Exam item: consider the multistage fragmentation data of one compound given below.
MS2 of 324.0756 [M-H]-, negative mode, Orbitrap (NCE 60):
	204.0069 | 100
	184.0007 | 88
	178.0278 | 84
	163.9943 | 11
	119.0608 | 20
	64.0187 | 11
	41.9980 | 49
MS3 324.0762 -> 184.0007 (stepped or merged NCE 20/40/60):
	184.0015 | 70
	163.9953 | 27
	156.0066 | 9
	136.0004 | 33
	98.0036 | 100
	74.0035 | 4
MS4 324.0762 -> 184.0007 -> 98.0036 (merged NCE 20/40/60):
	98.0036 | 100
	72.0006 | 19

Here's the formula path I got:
C15H10F4N3O- -(C7H9FN2)-> C8HF3NO-
1. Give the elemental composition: C15H11F4N3O
2. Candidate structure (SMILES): O=C(Nc1ccc(F)c(C(F)(F)F)c1)c1cc(C2CC2)ncn1
3. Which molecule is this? 6-Cyclopropyl-N-[4-fluoro-3-(trifluoromethyl)phenyl]pyrimidine-4-carboxamide
